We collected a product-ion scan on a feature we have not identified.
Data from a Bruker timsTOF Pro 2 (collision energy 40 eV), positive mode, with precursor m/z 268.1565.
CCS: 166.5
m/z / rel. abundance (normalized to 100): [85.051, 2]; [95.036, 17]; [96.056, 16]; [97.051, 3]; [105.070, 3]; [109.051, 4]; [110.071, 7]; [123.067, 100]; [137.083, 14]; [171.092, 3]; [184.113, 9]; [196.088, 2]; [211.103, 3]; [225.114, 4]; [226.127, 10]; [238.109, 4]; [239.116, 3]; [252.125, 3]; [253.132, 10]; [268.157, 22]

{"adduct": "[M+H]+", "formula": "C15H17N5", "smiles": "CCc1ccc(Nc2cc(CC)nc3ncnn23)cc1", "name": "5-ethyl-N-(4-ethylphenyl)-[1,2,4]triazolo[1,5-a]pyrimidin-7-amine"}
